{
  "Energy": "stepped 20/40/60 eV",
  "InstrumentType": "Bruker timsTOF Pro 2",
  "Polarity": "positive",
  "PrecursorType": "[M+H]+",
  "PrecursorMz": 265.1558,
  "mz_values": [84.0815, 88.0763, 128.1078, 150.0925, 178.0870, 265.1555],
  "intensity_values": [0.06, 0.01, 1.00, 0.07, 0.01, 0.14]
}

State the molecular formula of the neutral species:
C14H20N2O3
Structure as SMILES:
CC(C)(C(=O)Nc1ccc(O)cc1)N1CCOCC1
